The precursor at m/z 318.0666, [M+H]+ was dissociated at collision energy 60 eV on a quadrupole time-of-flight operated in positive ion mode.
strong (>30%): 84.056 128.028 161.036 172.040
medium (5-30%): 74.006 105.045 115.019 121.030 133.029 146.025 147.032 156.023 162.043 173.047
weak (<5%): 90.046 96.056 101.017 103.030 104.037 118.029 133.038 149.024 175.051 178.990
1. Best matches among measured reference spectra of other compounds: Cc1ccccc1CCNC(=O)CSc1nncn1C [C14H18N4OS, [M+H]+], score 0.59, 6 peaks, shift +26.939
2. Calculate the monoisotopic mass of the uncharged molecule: 317.0583
3. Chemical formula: C13H11N5O3S
4. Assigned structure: Cn1cnnc1SCc1nc(-c2ccc3c(c2)OCO3)no1
